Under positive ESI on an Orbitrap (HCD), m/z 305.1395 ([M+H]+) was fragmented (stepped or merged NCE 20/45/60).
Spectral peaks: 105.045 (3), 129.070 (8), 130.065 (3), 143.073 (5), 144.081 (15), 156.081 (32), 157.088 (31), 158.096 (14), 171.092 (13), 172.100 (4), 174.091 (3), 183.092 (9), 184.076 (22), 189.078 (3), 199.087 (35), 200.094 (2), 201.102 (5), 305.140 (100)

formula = C18H16N4O
smiles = c1c(C)ccc2nc(C)c(C(=O)NN=Cc3cccnc3)cc12
name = 2,6-dimethyl-N'-(3-pyridinylmethylene)-3-quinolinecarbohydrazide
